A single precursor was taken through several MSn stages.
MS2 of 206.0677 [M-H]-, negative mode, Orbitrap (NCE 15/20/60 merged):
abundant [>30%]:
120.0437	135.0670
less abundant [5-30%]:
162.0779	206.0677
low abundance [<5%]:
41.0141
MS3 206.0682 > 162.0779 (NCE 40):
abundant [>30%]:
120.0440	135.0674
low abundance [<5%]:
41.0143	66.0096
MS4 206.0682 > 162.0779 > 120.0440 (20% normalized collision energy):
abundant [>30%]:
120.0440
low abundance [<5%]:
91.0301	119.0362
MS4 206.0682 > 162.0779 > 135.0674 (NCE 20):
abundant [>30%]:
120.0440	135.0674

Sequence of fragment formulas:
C8H8N5O2- -(CO2)-> C7H8N5- -(C2H4N)-> C5H4N4-
C8H8N5O2- -(CO2)-> C7H8N5- -(CHN)-> C6H7N4-
1. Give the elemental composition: C8H9N5O2
2. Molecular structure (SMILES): Cc1nn(C)c(-n2cncn2)c1C(=O)O
